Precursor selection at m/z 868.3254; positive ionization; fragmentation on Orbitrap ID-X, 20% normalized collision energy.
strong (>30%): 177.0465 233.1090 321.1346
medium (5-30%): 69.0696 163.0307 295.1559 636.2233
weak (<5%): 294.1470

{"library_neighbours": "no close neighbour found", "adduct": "[M+H]+", "formula": "C45H50ClN7O7S", "precursor_ion": "C45H51ClN7O7S+", "class": "Organoheterocyclic compounds > Diazinanes > Piperazines", "groups": "amide; tertiary amine; aniline nitrogen; nitro; sulfonamide; benzene ring; pyridine", "name": "Venetoclax", "smiles": "CC1(C)CCC(CN2CCN(c3ccc(C(=O)NS(=O)(=O)c4ccc(NCC5CCOCC5)c([N+](=O)[O-])c4)c(Oc4cnc5[nH]ccc5c4)c3)CC2)=C(c2ccc(Cl)cc2)C1"}
